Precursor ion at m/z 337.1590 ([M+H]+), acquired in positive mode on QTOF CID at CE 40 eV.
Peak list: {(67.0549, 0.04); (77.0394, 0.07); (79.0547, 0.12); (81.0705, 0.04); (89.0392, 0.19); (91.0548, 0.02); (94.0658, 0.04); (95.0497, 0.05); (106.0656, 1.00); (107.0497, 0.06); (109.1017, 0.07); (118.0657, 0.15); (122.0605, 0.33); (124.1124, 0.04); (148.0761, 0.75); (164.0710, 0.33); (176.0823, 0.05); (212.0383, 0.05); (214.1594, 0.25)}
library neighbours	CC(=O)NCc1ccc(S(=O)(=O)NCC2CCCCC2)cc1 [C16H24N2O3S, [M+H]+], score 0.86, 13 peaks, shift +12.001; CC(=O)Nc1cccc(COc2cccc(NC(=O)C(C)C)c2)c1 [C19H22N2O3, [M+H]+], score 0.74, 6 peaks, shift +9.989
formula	C17H24N2O3S
fragments	212.0383 C9H10NO3S+, 148.0761 C9H10NO+, 118.0657 C8H8N+, 109.1017 C8H13+, 106.0656 C7H8N+, 89.0392 C7H5+, 79.0547 C6H7+, 77.0394 C6H5+
diagnostic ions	77.0394 = phenyl
smiles	CC(=O)NCc1ccc(S(=O)(=O)N2CC3(CCCCC3)C2)cc1
name	N-[(4-{2-azaspiro[3.5]nonane-2-sulfonyl}phenyl)methyl]acetamide
